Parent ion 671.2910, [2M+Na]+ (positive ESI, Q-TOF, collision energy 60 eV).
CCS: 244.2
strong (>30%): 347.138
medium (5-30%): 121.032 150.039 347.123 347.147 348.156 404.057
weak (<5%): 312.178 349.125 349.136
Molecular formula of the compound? C16H24N2O3S. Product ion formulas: 121.032 C4H9O2S+. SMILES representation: Cc1cccc(C(C)C)c1NC(=O)CN1CCS(=O)(=O)CC1.
